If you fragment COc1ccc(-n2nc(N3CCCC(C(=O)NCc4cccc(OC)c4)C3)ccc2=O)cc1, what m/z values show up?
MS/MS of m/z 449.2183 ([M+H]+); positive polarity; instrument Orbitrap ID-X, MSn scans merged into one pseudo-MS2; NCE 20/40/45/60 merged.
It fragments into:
91.0541 (442), 121.0647 (498), 122.0599 (736), 130.0525 (449), 173.0709 (694), 201.0658 (580), 284.1394 (999), 449.2181 (423)
